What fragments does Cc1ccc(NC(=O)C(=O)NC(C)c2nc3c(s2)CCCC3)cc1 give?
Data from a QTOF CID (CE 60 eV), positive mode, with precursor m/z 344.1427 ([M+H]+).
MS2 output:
[
70.9961(2)
77.0394(12)
79.0552(19)
85.0113(5)
111.0273(2)
113.0427(9)
124.0220(2)
138.0380(78)
166.0693(100)
]
CCS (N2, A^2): 188.8
